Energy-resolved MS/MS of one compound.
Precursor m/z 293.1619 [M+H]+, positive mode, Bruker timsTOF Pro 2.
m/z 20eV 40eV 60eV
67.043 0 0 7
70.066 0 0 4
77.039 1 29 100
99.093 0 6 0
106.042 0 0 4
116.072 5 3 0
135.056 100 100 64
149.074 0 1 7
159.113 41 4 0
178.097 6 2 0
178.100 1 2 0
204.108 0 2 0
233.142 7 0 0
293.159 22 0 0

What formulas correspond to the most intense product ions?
159.113 C7H15N2O2+, 135.056 C7H7N2O+
Which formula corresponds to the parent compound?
C14H20N4O3
Structure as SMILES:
COCC(=O)N1CCN(C(=O)c2cc(C3CC3)[nH]n2)CC1
